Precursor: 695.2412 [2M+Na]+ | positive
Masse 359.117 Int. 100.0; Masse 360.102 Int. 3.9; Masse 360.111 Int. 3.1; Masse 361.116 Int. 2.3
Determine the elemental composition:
C20H17FN2O2
Instrument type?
Bruker timsTOF Pro 2
Energy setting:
60 eV
CCS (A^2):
239.9
